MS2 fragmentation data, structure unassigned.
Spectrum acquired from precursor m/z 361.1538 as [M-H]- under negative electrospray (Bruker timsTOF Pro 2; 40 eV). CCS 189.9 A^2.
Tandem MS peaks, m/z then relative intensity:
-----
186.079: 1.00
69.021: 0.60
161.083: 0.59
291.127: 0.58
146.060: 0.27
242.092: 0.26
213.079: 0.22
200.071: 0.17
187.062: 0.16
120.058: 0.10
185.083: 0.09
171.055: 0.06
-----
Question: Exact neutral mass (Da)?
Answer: 362.1604
Question: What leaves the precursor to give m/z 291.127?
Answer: CH2N4
Question: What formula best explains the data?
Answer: C18H18N8O
Question: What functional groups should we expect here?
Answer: amide; benzene ring; pyridine; pyrazole
Question: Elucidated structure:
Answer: Cc1nn(C)c2ncc(NC(=O)C(Cc3ccccc3)n3cnnn3)cc12
Question: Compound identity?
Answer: N-{1,3-dimethyl-1H-pyrazolo[3,4-b]pyridin-5-yl}-3-phenyl-2-(1H-1,2,3,4-tetrazol-1-yl)propanamide
